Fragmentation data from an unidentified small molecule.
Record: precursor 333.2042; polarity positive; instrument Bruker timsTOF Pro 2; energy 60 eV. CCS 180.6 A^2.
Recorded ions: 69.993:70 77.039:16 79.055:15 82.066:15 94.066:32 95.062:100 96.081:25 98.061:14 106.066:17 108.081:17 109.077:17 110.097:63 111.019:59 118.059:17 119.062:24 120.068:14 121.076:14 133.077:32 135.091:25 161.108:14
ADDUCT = [M+H]+
FORMULA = C16H24N6O2
SMILES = Cc1nonc1C(=O)N(C)CC1CCCN(C)C1c1ccnn1C
